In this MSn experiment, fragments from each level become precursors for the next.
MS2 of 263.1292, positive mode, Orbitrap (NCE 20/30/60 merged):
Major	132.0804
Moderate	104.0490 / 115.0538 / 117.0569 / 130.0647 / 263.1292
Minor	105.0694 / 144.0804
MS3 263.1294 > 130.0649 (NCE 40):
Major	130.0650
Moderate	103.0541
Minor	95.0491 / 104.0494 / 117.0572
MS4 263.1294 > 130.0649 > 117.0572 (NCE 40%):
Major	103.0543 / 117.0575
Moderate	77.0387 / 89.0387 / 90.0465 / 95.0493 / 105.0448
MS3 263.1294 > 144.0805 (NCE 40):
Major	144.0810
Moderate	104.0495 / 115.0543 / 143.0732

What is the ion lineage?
C16H15N4+ -(C7H7N3)-> C9H8N+ -(CH)-> C8H7N+
C16H15N4+ -(C6H5N3)-> C10H10N+
- Adduct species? [M+H]+
- Proposed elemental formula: C16H14N4
- Which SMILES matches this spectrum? N1(c2cccc(C#N)n2)CCC=C(c2ccncc2)C1
